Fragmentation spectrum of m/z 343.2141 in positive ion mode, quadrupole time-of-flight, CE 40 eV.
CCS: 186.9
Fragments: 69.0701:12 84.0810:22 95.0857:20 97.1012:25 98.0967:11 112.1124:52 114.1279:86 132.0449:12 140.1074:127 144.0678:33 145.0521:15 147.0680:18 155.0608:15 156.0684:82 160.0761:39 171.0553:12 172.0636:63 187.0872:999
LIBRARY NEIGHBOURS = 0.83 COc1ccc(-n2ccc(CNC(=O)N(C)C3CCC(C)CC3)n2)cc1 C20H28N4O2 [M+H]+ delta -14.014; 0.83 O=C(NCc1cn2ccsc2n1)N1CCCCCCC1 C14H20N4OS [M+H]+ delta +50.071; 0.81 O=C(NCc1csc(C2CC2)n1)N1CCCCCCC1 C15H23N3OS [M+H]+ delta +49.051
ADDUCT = [M+H]+
CANDIDATE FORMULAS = C19H26N4O2 (+3.6 ppm), C18H30O6 (+7.6 ppm), C24H26N2 (-8.1 ppm); 31 CHNOPSFCl formulas within 10 ppm
FORMULA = C19H26N4O2
SMILES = COc1ccc(-n2ccc(CNC(=O)N3CCCCCCC3)n2)cc1
NAME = N-{[1-(4-methoxyphenyl)-1H-pyrazol-3-yl]methyl}azocane-1-carboxamide
